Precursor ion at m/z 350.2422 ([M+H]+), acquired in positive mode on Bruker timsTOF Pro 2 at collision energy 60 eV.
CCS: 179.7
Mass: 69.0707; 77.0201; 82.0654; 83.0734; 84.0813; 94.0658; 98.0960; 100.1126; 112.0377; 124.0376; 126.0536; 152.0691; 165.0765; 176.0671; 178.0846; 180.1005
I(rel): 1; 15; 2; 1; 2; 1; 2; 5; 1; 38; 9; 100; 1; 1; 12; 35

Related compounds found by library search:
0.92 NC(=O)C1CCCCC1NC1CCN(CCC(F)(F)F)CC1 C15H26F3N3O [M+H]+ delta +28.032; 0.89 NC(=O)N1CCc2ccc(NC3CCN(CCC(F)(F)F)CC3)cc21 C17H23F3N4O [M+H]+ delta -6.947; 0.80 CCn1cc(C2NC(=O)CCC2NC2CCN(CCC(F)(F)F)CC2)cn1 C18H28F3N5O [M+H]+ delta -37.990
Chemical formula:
C17H30F3N3O
Q: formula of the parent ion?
C17H31F3N3O+
What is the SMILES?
C1CC(NC(C)C(=O)N2CCCCC2C)CCN1CCC(F)(F)F
